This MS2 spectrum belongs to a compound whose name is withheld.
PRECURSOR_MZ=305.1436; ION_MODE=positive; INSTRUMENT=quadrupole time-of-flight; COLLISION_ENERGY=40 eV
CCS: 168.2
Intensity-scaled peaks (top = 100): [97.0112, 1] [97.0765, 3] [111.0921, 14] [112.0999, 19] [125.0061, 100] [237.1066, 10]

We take [M+H]+, so the intact neutral weighs 305.1436 - 1.0073 = 304.1363 Da.
Formula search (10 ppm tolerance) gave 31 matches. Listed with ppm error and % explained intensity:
C15H20N4OS +1.8 ppm, 100%
C12H18F2N4O3 +5.3 ppm, 100%
C11H20N4O6 -6.4 ppm, 100%
C8H17FN10S +6.9 ppm, 100%
Fragment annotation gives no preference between C15H20N4OS and C11H20N4O6; C15H20N4OS is the formula (+1.8 ppm, RDBE 8).
Top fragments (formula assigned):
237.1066 C12H17N2OS+, loss of C3H4N2
125.0061 C6H5OS+, loss of C9H16N4
112.0999 C6H12N2+, loss of C9H9N2OS
111.0921 C6H11N2+, loss of C9H10N2OS
Annotated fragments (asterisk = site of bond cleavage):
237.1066 *C1CN(C(=O)c2ccc(C)s2)CCN1CC
125.0061 *C(=O)c1ccc(C)s1
112.0999 *C1CN(*)CCN1CC
111.0921 *C1CN(*)CCN1CC
This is 1-ethyl-2-(1H-imidazol-2-yl)-4-(5-methylthiophene-2-carbonyl)piperazine (C15H20N4OS): CCN1CCN(C(=O)c2ccc(C)s2)CC1c1ncc[nH]1
